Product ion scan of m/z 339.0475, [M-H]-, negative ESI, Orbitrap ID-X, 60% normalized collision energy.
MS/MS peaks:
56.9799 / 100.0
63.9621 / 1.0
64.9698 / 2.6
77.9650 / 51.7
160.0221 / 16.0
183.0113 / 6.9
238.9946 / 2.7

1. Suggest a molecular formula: C14H16N2O4S2
2. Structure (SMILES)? CC(C)C(NS(=O)(=O)c1cnc(-c2ccccc2)s1)C(=O)O
